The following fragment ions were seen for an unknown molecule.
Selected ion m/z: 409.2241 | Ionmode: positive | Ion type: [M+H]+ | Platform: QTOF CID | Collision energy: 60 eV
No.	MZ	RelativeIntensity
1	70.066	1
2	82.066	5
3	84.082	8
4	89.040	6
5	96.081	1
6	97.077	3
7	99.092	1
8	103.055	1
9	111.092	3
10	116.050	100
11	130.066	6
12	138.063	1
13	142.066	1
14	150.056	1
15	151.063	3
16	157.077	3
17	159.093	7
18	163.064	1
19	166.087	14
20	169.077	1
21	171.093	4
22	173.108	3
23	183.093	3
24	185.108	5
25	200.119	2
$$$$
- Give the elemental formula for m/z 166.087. C9H12NO2+
- Elemental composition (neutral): C23H28N4O3
- What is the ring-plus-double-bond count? 12
- Which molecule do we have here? 2-{4-[(4-cyanophenyl)methyl]-1,4-diazepan-1-yl}-N-(3,4-dimethoxyphenyl)acetamide
- What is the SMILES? COc1ccc(NC(=O)CN2CCCN(Cc3ccc(C#N)cc3)CC2)cc1OC
